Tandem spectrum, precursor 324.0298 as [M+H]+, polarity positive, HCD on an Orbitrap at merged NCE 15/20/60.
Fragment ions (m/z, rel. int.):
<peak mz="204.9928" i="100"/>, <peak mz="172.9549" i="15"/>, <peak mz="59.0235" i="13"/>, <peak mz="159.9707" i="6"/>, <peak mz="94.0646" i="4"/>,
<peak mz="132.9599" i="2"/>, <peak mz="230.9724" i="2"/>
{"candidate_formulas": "C14H11Cl2N3O2 (-1.0 ppm), C11H15FNO3PS2 (+3.2 ppm), C10H12ClFN3O4P (-3.9 ppm); 42 CHNOPSFCl formulas within 5 ppm", "formula": "C14H11Cl2N3O2", "precursor_ion": "C14H12Cl2N3O2+", "rdbe": "10", "groups": "amide; urea; benzene ring; aryl chloride", "smiles": "O=C(NNC(=O)c1ccc(Cl)cc1Cl)Nc1ccccc1"}
